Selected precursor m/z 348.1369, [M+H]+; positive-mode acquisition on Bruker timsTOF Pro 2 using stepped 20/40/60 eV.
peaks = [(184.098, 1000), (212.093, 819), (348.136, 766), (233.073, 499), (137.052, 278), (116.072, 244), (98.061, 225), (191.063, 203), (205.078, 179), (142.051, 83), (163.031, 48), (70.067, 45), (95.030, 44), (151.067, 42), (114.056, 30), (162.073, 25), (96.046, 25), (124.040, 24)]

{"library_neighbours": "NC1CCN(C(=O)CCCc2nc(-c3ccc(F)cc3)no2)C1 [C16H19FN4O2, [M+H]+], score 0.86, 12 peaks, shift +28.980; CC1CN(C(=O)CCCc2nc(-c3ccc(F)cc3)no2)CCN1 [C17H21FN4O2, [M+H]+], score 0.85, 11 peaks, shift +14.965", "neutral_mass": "347.1281", "candidate_formulas": "C9H20ClF2N7O3 (+3.5 ppm), C17H18FN3O4 (+4.3 ppm), C15H26NO4PS (-6.9 ppm), C16H26ClNO3S (-7.4 ppm), C14H20ClF2N5O (-8.1 ppm); 73 CHNOPSFCl formulas within 10 ppm", "formula": "C17H18FN3O4", "diagnostic_ions": "70.067 = pyrrolinium (proline/pyrrolidine immonium)", "smiles": "O=C(O)C1CCN(C(=O)CCCc2nc(-c3ccc(F)cc3)no2)C1", "name": "1-{4-[3-(4-fluorophenyl)-1,2,4-oxadiazol-5-yl]butanoyl}pyrrolidine-3-carboxylic acid"}
